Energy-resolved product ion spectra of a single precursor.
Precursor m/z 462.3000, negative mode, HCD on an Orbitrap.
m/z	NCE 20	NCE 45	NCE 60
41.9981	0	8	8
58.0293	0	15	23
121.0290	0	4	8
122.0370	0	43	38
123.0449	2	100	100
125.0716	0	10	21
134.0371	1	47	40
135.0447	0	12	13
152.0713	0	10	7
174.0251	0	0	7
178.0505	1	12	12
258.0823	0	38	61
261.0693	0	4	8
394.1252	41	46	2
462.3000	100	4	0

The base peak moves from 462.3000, C30H40NO3-, at the lowest energy to 123.0449, C7H7O2-, at the highest.
Which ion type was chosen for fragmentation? [M-H]-. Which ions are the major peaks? 178.0505 C9H8NO3-; 152.0713 C8H10NO2-; 135.0447 C8H7O2-; 134.0371 C8H6O2-; 123.0449 C7H7O2-; 122.0370 C7H6O2-; 58.0293 C2H4NO-. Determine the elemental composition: C30H41NO3. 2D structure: CCC=CCC=CCC=CCC=CCC=CCC=CCCC(=O)NCCc1ccc(O)c(O)c1. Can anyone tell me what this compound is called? dopamine-C22:6.
